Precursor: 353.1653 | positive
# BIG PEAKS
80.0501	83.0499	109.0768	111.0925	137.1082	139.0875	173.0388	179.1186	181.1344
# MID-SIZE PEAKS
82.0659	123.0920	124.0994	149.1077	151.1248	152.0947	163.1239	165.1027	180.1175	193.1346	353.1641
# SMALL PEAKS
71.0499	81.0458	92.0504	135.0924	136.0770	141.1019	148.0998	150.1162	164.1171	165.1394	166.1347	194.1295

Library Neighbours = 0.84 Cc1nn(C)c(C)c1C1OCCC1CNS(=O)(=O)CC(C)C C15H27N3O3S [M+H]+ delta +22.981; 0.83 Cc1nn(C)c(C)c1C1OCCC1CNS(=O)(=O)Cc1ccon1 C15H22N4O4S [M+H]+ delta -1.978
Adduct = [M+H]+
Formula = C16H24N4O3S
Precursor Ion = C16H25N4O3S+
Smiles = Cc1nn(C)c(C)c1C1OCCC1CNS(=O)(=O)CC1(C#N)CC1
Name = 1-(1-cyanocyclopropyl)-N-{[(2S,3R)-2-(1,3,5-trimethyl-1H-pyrazol-4-yl)oxolan-3-yl]methyl}methanesulfonamide
Instrument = Bruker timsTOF Pro 2
Collision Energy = 40 eV
Ccs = 174.8
